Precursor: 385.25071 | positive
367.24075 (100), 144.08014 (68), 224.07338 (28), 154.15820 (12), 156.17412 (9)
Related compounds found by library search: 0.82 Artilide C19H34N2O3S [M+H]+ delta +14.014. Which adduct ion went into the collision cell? [M+H]+. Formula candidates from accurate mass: C15H37ClN6OS (-1.0 ppm), C23H32F4 (-1.5 ppm), C12H32N8O6 (-2.7 ppm), C17H38Cl2N4O (+3.0 ppm), C20H36N2O3S (-3.2 ppm); 24 CHNOPSFCl formulas within 5 ppm. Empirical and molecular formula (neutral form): C20H36N2O3S. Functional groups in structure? alcohol, tertiary amine, aniline nitrogen, sulfonamide, benzene ring. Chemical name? Ibutilide. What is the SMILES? CCCCCCCN(CC)CCCC(O)c1ccc(NS(C)(=O)=O)cc1. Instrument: Orbitrap ID-X. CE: 30% (normalized).
